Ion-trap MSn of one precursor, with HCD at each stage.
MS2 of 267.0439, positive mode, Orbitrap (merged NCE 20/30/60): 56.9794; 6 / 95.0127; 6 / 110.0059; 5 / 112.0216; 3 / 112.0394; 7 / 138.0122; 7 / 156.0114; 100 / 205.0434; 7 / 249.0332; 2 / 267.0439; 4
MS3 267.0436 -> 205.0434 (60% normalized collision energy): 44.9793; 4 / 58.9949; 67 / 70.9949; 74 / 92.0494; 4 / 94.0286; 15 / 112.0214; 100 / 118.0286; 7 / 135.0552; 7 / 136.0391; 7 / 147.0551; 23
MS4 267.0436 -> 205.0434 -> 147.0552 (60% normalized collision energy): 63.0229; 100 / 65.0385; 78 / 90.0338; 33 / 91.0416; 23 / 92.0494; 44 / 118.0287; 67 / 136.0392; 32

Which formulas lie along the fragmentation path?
C11H11N2O4S+ -(CH2O3)-> C10H9N2OS+ -(C2H2S)-> C8H7N2O+
1. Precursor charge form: [M+H]+
2. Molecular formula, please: C11H10N2O4S
3. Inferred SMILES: O=C(O)c1csc(CCNC(=O)c2ccco2)n1
4. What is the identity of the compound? 2-{2-[(furan-2-yl)formamido]ethyl}-1,3-thiazole-4-carboxylic acid
